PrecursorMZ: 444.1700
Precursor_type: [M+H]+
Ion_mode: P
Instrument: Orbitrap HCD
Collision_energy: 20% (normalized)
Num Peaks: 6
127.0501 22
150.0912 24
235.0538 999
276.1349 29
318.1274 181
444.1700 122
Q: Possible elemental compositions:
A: C21H25N5O4S (0.0 ppm), C17H29F3N3O3PS (+1.8 ppm), C22H21N9S (-3.0 ppm); 99 CHNOPSFCl formulas within 5 ppm
Q: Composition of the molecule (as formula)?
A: C21H25N5O4S
Q: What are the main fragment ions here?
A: 318.1274 C16H20N3O2S+; 235.0538 C11H11N2O2S+
Q: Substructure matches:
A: amide, methoxy, thioether, piperidine, pyrimidine
Q: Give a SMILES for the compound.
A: COc1cnc(OC2CCN(C(=O)CC3CSc4nc5c(c(=O)n43)CCC5)CC2)nc1
